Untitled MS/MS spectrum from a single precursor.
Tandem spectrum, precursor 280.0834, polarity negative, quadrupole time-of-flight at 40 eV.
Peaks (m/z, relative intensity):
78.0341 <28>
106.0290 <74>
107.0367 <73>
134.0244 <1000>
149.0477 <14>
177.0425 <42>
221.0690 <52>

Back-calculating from [M-H]-, 280.0834 + 1.0073 yields a neutral mass of 281.0907 Da.
23 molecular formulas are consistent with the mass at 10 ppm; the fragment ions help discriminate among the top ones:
C14H11N5O2 -2.1 ppm, 100%
C9H11F4N5O +2.5 ppm, 100%
C13H15NO6 +2.6 ppm, 100%
C9H14F3N5S -5.4 ppm, 100%
Both C13H15NO6 and C14H11N5O2 account for the product ions equally. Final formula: C13H15NO6 (+2.6 ppm, RDBE 7).
Product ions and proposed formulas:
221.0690 C11H11NO4-, loss of C2H3O2
134.0244 C7H4NO2-, loss of C6H10O4
106.0290 C6H4NO-, loss of C7H10O5
Suggested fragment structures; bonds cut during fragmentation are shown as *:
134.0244 *Nc1ccc(*)cc1C(=O)O
The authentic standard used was 2-(1,4-dioxane-2-amido)-5-methoxybenzoic acid, C13H15NO6, SMILES COc1ccc(NC(=O)C2COCCO2)c(C(=O)O)c1.
